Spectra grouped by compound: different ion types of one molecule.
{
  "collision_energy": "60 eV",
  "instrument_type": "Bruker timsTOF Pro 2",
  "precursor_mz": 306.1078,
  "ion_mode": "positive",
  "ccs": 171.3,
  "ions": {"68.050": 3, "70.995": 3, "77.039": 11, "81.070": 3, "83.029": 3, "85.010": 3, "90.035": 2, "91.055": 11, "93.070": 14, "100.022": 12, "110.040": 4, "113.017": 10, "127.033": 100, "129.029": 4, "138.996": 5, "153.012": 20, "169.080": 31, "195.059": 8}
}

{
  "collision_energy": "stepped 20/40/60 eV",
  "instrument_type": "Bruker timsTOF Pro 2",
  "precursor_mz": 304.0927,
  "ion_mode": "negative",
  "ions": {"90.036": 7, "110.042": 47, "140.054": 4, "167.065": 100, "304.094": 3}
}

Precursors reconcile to 305.1005 from 306.1078 as [M+H]+; 305.1000 from 304.0927 as [M-H]-.
1. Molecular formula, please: C15H16FN3OS
2. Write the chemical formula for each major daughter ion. from the [M+H]+ precursor, 169.080 C8H13N2S+; 153.012 C6H5N2OS+; 127.033 C5H7N2S+; 113.017 C4H5N2S+; 77.039 C6H5+
3. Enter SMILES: CC1CCc2nc(NC(=O)Nc3ccccc3F)sc2C1
4. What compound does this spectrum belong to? 1-(2-fluorophenyl)-3-(6-methyl-4,5,6,7-tetrahydro-1,3-benzothiazol-2-yl)urea
